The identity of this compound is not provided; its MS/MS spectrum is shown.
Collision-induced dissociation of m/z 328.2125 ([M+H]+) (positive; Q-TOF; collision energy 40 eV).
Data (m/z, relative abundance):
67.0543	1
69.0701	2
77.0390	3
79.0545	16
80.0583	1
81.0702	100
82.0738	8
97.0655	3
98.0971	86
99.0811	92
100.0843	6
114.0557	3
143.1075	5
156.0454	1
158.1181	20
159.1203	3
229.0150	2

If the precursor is [M+H]+, then M = 328.2125 - 1.0073 = 327.2052 Da.
We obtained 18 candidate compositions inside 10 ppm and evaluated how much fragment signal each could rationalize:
C17H29NO5 +2.0 ppm, 94%
C18H25N5O -2.1 ppm, 94%
C15H26FN5O2 -5.6 ppm, 95%
C16H30N3O2P -7.2 ppm, 94%
C17H30ClN3O -7.7 ppm, 87%
Coverage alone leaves C17H29NO5 and C15H26FN5O2 tied. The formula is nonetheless C17H29NO5 (+2.0 ppm, RDBE 4).
Interpretation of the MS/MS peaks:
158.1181 C8H16NO2+, loss of C9H14O3
143.1075 C8H15O2+, loss of C9H15NO3
114.0557 C5H8NO2+, loss of C12H22O3
99.0811 C6H11O+, loss of C11H19NO4
98.0971 C6H12N+, loss of C11H18O5
81.0702 C6H9+, loss of C11H21NO5
79.0545 C6H7+, loss of C11H23NO5
Each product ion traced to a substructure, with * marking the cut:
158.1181 *N(C)C1(C(=O)OC)CCCC1
143.1075 *C(C)OCC1CCCCO1
114.0557 *COC(C)C(=O)N(*)C
99.0811 *CC1CCCCO1
The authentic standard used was methyl 1-{N-methyl-2-[(oxan-2-yl)methoxy]propanamido}cyclopentane-1-carboxylate, C17H29NO5, SMILES COC(=O)C1(N(C)C(=O)C(C)OCC2CCCCO2)CCCC1.
